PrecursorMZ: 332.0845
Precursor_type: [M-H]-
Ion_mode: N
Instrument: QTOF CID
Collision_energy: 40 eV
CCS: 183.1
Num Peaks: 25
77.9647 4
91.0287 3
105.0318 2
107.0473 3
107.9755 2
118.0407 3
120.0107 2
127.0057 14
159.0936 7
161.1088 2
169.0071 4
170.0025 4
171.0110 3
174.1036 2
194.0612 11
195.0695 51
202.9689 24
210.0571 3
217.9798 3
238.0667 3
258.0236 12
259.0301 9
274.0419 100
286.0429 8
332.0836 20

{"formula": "C13H20ClN3O3S", "smiles": "C(CCO)Nc1ncc(S(=O)(=O)NCCC2CC2)cc1Cl", "name": "5-chloro-N-(2-cyclopropylethyl)-6-[(3-hydroxypropyl)amino]pyridine-3-sulfonamide"}
